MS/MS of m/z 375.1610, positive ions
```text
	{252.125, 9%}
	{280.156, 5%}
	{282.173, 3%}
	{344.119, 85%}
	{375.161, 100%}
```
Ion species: [M+H]+. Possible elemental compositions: C17H22N6O2S (+3.3 ppm), C19H23ClN4O2 (+7.4 ppm), C22H22N4S (-7.5 ppm); 100 CHNOPSFCl formulas within 10 ppm. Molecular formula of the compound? C17H22N6O2S. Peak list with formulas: 344.119 C16H18N5O2S+, 282.173 C16H20N5+, 280.156 C16H18N5+, 252.125 C14H14N5+. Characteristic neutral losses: CH5N (methylamine) to 344.119. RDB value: 10. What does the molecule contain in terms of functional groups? sulfonamide, benzene ring, piperidine, pyrazole, pyrimidine. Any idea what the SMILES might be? CNS(=O)(=O)NC1CCN(c2nc3cc(C)nn3c3ccccc23)CC1. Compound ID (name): methyl[(1-{2-methylpyrazolo[1,5-a]quinazolin-5-yl}piperidin-4-yl)sulfamoyl]amine. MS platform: Bruker timsTOF Pro 2. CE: 20 eV. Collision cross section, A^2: 184.4.
